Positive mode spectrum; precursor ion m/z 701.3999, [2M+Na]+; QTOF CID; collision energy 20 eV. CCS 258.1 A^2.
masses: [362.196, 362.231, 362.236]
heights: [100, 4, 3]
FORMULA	C19H25N5O
